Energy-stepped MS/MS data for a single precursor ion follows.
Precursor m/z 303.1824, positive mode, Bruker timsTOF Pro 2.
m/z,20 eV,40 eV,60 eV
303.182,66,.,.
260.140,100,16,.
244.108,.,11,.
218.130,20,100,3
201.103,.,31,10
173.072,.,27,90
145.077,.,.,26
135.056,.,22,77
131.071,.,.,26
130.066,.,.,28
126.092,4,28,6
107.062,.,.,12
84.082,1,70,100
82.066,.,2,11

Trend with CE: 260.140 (C14H18N3O2+) dominant early, 84.082 (C5H10N+) dominant late.
{"adduct": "[M+H]+", "fragments": "260.140 C14H18N3O2+, 244.108 C13H14N3O2+, 218.130 C12H16N3O+, 201.103 C12H13N2O+, 173.072 C10H9N2O+, 145.077 C9H9N2+, 135.056 C7H7N2O+, 126.092 C7H12NO+", "formula": "C16H22N4O2", "smiles": "CNCCC(=O)N1CCC(n2c(=O)[nH]c3ccccc32)CC1", "name": "1-{1-[3-(methylamino)propanoyl]piperidin-4-yl}-2,3-dihydro-1H-1,3-benzodiazol-2-one"}
